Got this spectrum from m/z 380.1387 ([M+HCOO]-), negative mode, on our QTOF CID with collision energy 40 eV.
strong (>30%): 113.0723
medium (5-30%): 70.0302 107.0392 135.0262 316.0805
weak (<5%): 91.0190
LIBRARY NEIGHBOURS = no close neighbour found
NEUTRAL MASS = 335.1401
FORMULA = C17H22ClN3O2
SMILES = NC(=O)C1CCN(C(=O)NCC2(c3ccc(Cl)cc3)CCC2)C1
